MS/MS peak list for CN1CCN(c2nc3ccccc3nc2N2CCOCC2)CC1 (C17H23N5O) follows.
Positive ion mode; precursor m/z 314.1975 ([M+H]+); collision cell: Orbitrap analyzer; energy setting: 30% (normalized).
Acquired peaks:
84.0808/11 <C5H10N+>
172.0870/36 <C10H10N3+>
186.1027/3 <C11H12N3+>
213.1137/9 <C12H13N4+>
257.1398/100 <C14H17N4O+>
314.1975/7 <C17H24N5O+>
